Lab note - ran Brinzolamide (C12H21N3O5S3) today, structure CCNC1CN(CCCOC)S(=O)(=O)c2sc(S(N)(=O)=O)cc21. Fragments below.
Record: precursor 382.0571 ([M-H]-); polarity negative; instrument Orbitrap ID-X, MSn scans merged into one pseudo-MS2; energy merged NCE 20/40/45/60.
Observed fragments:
mz <- c(382.055, 77.965, 217.010, 80.980, 154.033, 159.953, 303.083)
rel <- c(100, 90, 15, 9, 6, 4, 4)
ion <- c("C12H20N3O5S3-", "NO2S-", "C7H9N2O2S2-", "C4HS-", NA, "C4H2NO2S2-", "C12H19N2O3S2-")
